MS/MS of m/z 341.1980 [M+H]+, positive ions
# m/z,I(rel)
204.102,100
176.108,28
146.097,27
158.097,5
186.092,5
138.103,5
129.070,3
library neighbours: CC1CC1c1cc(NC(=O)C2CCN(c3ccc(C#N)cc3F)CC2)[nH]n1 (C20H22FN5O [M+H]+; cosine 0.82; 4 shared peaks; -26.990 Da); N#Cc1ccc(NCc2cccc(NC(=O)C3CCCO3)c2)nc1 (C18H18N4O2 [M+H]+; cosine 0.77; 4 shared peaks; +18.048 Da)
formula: C19H24N4O2
fragments: 204.102 C12H14NO2+, 176.108 C11H14NO+, 146.097 C10H12N+
smiles: C(c1nnc2n1CCCCC2)N1CCC(C(=O)O)(c2ccccc2)C1
name: 3-phenyl-1-({5H,6H,7H,8H,9H-[1,2,4]triazolo[4,3-a]azepin-3-yl}methyl)pyrrolidine-3-carboxylic acid
instrument: Bruker timsTOF Pro 2
collision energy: 40 eV
ccs: 183.2
